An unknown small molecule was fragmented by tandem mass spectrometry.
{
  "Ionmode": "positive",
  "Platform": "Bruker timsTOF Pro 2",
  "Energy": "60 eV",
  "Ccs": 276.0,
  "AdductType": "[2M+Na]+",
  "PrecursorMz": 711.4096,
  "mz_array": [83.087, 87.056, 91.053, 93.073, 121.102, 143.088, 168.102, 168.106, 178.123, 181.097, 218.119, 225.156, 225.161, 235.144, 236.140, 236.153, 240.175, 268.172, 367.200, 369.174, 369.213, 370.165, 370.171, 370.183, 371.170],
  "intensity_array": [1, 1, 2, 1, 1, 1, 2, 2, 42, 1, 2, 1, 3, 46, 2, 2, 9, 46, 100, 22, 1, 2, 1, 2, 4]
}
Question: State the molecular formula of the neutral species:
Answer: C20H28N2O3
Question: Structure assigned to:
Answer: 2-cyclopentyl-N-{2-[3-(4-methoxyphenyl)pyrrolidin-1-yl]-2-oxoethyl}acetamide
Question: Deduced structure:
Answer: COc1ccc(C2CCN(C(=O)CNC(=O)CC3CCCC3)C2)cc1
